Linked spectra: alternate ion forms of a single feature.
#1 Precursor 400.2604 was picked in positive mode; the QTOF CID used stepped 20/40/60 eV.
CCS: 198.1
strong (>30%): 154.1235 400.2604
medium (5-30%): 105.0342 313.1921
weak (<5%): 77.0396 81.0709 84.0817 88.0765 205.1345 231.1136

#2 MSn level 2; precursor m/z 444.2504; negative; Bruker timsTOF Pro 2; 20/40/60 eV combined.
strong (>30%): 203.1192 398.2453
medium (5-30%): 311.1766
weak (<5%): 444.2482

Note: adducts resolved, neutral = 399.2531 from 400.2604 as [M+H]+, 399.2522 from 444.2504 as [M+HCOO]-.
Formula: C23H33N3O3
Fragments: from the [M+HCOO]- precursor, 398.2453 C23H32N3O3-; 311.1766 C19H23N2O2-; 203.1192 C12H15N2O-
Smiles: O=C(NC1CCN(C(=O)CC2(N3CCOCC3)CCCC2)CC1)c1ccccc1
Name: N-(1-{2-[1-(morpholin-4-yl)cyclopentyl]acetyl}piperidin-4-yl)benzamide
